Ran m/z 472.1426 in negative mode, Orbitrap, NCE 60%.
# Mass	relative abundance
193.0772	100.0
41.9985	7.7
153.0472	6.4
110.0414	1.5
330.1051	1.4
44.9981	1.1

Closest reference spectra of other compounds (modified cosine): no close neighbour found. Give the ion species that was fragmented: [M+HCOO]-. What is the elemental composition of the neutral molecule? C24H18FN5O2. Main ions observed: 193.0772 C13H9N2-, 153.0472 C7H6FN2O-, 41.9985 CNO-. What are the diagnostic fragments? 41.9985 = cyanate. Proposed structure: N#CCCn1cc(C(=O)Nc2ccc(F)c(C(N)=O)c2)c(-c2cccc3ccccc23)n1.
